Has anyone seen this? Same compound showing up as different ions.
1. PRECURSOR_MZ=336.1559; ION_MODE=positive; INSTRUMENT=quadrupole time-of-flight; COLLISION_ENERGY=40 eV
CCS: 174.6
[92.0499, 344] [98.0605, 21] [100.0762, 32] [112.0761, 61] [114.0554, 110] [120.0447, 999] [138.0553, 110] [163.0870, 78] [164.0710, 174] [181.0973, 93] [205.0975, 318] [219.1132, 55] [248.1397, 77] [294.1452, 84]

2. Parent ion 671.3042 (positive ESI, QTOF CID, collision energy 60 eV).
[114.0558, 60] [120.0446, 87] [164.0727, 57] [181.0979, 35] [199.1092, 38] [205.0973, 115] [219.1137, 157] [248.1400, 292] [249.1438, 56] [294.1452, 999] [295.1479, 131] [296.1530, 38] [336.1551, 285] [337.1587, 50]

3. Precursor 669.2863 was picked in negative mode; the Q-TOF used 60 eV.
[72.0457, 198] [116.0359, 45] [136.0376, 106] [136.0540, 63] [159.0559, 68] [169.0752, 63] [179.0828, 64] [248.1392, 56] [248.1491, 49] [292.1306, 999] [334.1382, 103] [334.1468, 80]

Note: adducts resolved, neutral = 335.1486 from 336.1559 as [M+H]+, 335.1485 from 671.3042 as [2M+H]+, 335.1468 from 669.2863 as [2M-H]-.
{"formula": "C16H21N3O5", "fragments": "from the [M+H]+ precursor, 205.0975 C11H13N2O2+, 164.0710 C9H10NO2+, 138.0553 C7H8NO2+, 120.0447 C7H6NO+, 92.0499 C6H6N+", "smiles": "CC(=O)N(CC(=O)O)CC1CN(C(=O)c2cncc(C)c2)CCO1"}
